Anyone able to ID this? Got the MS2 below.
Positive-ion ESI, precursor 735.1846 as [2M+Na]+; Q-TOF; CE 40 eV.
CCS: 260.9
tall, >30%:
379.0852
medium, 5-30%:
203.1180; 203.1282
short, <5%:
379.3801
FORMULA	C16H21ClN2O3S
SMILES	NC1CCN(C(=O)C2(S(=O)(=O)c3ccc(Cl)cc3)CCCC2)C1
